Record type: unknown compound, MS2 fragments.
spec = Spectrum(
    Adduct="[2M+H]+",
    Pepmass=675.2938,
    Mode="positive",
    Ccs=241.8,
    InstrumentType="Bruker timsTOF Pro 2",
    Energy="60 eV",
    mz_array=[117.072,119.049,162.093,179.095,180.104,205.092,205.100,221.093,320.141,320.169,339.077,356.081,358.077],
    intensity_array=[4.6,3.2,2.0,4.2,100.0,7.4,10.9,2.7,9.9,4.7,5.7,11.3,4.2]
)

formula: C19H19N3O3
smiles: c1ccc(C#N)cc1CNC(=O)N1CCOC(c2cccc(O)c2)C1
